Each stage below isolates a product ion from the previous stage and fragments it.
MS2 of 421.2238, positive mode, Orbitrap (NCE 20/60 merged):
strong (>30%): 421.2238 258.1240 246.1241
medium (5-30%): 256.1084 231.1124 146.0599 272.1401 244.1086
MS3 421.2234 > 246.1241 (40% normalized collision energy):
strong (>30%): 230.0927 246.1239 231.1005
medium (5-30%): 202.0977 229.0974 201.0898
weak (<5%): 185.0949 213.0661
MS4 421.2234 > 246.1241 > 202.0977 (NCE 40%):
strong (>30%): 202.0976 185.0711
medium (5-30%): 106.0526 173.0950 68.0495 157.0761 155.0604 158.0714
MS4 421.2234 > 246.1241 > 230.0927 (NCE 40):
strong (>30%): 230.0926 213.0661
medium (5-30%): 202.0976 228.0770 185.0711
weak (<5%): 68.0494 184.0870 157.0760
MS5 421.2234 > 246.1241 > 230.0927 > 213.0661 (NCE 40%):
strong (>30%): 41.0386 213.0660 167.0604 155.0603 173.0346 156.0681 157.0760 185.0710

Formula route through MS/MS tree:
C24H29N4O3+ -(C11H13NO)-> C13H16N3O2+ -(C2H4O)-> C11H12N3O+
C24H29N4O3+ -(C11H13NO)-> C13H16N3O2+ -(CH4)-> C12H12N3O2+ -(H3N)-> C12H9N2O2+
1. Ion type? [M+H]+
2. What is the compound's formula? C24H28N4O3
3. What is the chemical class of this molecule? Organoheterocyclic compounds > Diazinanes > Piperazines
4. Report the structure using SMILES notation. COc1cc2nc(C3CC3)nc(N3CCN(c4ccccc4OC)CC3)c2cc1OC
